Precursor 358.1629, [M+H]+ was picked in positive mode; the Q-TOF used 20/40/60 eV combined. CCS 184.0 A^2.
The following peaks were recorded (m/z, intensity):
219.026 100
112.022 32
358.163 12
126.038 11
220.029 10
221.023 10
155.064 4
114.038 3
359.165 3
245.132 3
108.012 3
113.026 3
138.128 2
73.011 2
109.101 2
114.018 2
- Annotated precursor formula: C16H28N3O2S2+
- Single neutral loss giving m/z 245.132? C5H7NS
- Suggest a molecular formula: C16H27N3O2S2
- Structure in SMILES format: Cc1cnc(CCN(C)S(=O)(=O)N2CCC3CCCCC3C2)s1
